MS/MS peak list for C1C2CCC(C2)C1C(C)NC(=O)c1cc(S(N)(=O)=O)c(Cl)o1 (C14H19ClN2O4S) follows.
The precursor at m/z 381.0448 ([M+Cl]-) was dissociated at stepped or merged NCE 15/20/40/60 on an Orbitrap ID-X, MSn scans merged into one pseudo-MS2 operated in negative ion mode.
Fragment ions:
High (>30%):
345.0682 [C14H18ClN2O4S-], 309.0916 [C14H17N2O4S-], 230.1188 [C14H16NO2-], 65.0031 [C4HO-]
Mid (5-30%):
381.0451, 245.1297, 229.1348, 77.9654 [NO2S-]
